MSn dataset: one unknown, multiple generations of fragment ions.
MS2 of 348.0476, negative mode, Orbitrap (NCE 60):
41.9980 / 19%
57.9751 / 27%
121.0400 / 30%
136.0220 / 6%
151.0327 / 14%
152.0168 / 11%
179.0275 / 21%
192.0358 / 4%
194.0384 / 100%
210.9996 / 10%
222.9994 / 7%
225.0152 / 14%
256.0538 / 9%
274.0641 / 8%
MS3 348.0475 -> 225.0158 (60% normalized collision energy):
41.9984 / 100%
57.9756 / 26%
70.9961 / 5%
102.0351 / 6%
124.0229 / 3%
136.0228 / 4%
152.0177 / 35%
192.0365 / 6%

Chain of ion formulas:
C15H14N3O3S2- -(C6H5NO2)-> C9H9N2OS2-
adduct	[M-H]-
formula	C15H15N3O3S2
name	2-[(5,6-dimethyl-4-oxo-3,4-dihydrothieno[2,3-d]pyrimidin-2-yl)sulfanyl]-N-(2-furylmethyl)acetamide
smiles	Cc1sc2nc(SCC(=O)NCc3ccco3)[nH]c(=O)c2c1C
